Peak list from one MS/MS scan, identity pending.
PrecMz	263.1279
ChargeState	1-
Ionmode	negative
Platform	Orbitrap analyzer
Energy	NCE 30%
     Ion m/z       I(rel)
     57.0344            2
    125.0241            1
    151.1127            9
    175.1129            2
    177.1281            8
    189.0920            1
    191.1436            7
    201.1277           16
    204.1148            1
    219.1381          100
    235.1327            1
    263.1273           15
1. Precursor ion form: [M-H]-
2. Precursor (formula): C15H19O4-
3. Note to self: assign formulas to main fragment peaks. 219.1381 C14H19O2-; 201.1277 C14H17O-; 177.1281 C12H17O-
4. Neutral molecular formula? C15H20O4
5. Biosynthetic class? Terpenoids / Sesquiterpenoids
6. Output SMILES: CC1=C2CC3OC3(C)CCC3OC3(C)CC2OC1=O
